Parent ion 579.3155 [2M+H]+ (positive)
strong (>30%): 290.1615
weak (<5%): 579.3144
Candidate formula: C14H19N5O2. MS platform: Bruker timsTOF Pro 2. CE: 20 eV. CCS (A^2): 232.9.
